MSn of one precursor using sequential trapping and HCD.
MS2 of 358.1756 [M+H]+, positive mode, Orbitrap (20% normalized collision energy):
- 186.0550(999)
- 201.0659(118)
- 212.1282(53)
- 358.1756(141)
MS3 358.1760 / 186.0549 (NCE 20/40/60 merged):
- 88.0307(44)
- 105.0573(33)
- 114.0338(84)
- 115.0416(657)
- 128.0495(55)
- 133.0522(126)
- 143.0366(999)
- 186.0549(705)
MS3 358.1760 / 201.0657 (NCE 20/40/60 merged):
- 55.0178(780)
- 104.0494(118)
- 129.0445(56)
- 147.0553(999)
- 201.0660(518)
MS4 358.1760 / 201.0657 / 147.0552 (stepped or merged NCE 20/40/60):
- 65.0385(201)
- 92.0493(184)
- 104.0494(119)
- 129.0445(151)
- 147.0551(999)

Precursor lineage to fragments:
C19H24N3O4+, minus C8H16N2O2 gives C11H8NO2+
C19H24N3O4+, minus C8H15NO2 gives C11H9N2O2+, minus C3H2O gives C8H7N2O+
FORMULA: C19H23N3O4
SMILES: CCOC(=O)N1CCC(NC(=O)c2c(OC)cnc3ccccc23)CC1
